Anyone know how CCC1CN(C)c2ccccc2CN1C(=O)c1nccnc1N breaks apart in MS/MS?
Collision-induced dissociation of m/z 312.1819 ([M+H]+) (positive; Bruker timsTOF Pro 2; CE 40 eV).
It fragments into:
large [over 30%]: [134.097 [C9H12N+], 121.052 [C5H5N4+]]
medium [5 to 30%]: [120.081 [C8H10N+], 94.041 [C4H4N3+], 162.128 [C11H16N+], 145.089 [C10H11N+], 144.081 [C10H10N+], 174.128 [C12H16N+], 159.105 [C11H13N+], 146.095 [C10H12N+], 158.097 [C11H12N+], 118.066 [C8H8N+], 119.073 [C8H9N+], 122.035 [C5H4N3O+], 193.109 [C9H13N4O+], 132.081 [C9H10N+], 91.055 [C7H7+], 175.126]
small [up to 5%]: [131.074 [C9H9N+]]
